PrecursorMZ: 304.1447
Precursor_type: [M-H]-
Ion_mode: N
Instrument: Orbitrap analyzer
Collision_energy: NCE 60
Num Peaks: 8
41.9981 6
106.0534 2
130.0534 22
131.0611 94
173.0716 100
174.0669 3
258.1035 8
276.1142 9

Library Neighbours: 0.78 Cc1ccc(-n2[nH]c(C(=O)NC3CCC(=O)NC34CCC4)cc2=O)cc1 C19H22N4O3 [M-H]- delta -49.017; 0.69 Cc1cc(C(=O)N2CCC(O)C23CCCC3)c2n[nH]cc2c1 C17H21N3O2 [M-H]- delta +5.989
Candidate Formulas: C9H17F2N9O (-1.4 ppm), C19H19N3O (-2.7 ppm), C8H21F2N5O5 (+3.0 ppm), C13H24ClN3O3 (+4.4 ppm); 10 CHNOPSFCl formulas within 5 ppm
Formula: C19H19N3O
Precursor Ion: C19H18N3O-
Fragments: 276.1142 C17H14N3O-, 258.1035 C17H12N3-, 131.0611 C8H7N2-, 130.0534 C8H6N2-, 41.9981 CNO-
Groups: amide; benzene ring; imidazole
Smiles: Cc1nc2c(C(=O)NC3(c4ccccc4)CCC3)cccc2[nH]1
Name: 2-methyl-N-(1-phenylcyclobutyl)-1H-1,3-benzodiazole-4-carboxamide
